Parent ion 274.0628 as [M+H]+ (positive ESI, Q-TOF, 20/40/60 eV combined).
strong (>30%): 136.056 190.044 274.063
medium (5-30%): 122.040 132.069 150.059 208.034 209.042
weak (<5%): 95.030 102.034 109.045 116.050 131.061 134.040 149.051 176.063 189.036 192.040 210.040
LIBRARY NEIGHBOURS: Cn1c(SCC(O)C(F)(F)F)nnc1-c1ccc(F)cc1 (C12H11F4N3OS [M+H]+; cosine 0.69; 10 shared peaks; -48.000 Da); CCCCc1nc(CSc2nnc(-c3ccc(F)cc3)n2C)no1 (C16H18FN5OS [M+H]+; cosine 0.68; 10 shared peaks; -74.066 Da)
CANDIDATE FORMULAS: C11H10F3N3S (+2.8 ppm), C8H11N5O4S (+8.6 ppm), C8H14F3N3S2 (-9.5 ppm), C7H17Cl2N5S (-9.7 ppm); 37 CHNOPSFCl formulas within 10 ppm
FORMULA: C11H10F3N3S
SMILES: Cn1c(SCC(F)F)nnc1-c1ccccc1F
